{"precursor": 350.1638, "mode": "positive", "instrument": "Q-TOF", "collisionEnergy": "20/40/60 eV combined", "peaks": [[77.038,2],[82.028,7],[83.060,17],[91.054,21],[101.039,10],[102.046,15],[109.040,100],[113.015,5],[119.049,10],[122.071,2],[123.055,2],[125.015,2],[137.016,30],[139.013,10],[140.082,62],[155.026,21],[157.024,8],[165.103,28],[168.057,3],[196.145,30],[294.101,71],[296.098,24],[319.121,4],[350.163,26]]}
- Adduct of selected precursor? [M+H]+
- Candidate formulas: C18H24ClN3O2 (+2.3 ppm), C14H17F2N9 (-2.8 ppm), C11H26F3N5S2 (-4.7 ppm), C8H19F4N9O2 (-9.3 ppm); 52 CHNOPSFCl formulas within 10 ppm
- What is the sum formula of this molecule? C18H24ClN3O2
- Identify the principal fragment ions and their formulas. 294.101 C14H17ClN3O2+, 140.082 C6H10N3O+, 109.040 C5H5N2O+
- Which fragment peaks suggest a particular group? 91.054 = benzyl/tropylium
- Elucidated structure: Cc1nn(C(C)(C)C)cc1C(=O)N(C)C(CO)c1ccc(Cl)cc1
- What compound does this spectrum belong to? 1-tert-butyl-N-[1-(4-chlorophenyl)-2-hydroxyethyl]-N,3-dimethyl-1H-pyrazole-4-carboxamide
